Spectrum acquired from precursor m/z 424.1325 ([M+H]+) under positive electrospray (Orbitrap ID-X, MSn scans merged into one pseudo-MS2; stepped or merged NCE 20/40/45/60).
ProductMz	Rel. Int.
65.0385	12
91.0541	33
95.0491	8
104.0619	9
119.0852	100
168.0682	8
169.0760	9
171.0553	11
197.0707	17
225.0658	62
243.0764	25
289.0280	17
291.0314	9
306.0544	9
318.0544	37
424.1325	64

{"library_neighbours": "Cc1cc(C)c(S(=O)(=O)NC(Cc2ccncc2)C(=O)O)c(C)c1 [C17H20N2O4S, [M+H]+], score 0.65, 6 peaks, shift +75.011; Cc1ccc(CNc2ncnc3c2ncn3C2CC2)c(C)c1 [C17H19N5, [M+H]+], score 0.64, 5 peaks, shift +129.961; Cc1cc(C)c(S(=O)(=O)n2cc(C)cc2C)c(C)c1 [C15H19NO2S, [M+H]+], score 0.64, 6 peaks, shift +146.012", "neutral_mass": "423.1253", "formula": "C22H21N3O4S", "fragments": "318.0544 C14H12N3O4S+; 225.0658 C13H9N2O2+; 119.0852 C9H11+", "name": "N-(3,4-dimethylbenzyl)-11-methyl-10-oxo-10,11-dihydropyrido[3,2-b][1,4]benzoxazepine-8-sulfonamide", "smiles": "Cc1ccc(CNS(=O)(=O)c2ccc3c(c2)C(=O)N(C)c2ncccc2O3)cc1C"}
